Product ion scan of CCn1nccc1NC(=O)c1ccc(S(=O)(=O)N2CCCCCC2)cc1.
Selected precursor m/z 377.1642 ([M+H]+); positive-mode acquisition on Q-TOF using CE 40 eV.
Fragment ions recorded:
strong (>30%): 105.0340 202.1235 266.0855 331.1234 377.1645
medium (5-30%): 77.0387 98.0969 113.0713 146.0641 186.0672 215.1060 349.1343
Collision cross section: 203.0
